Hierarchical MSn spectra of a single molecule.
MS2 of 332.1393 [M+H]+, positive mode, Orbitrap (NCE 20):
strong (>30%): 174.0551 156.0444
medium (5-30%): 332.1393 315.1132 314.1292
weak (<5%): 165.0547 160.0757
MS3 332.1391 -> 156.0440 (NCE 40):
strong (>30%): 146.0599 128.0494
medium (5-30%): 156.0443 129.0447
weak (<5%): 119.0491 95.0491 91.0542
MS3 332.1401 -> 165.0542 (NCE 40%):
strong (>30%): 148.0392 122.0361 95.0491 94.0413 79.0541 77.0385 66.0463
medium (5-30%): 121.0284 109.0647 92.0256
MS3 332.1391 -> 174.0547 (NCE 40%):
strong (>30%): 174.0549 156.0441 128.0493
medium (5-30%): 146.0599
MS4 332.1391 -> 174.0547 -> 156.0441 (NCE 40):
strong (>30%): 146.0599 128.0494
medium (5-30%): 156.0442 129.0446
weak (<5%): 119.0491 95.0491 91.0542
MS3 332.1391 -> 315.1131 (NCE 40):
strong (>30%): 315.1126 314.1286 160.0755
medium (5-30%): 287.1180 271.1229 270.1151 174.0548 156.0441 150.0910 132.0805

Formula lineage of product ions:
C20H18N3O2+ -(C10H12N2O)-> C10H6NO+
C20H18N3O2+ -(C10H10N2)-> C10H8NO2+ -(H2O)-> C10H6NO+
C20H18N3O2+ -(H3N)-> C20H15N2O2+
Question: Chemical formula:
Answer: C20H17N3O2
Question: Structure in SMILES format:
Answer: NC(=O)c1cccc2c1CCCN2C(=O)c1cccc2cccnc12
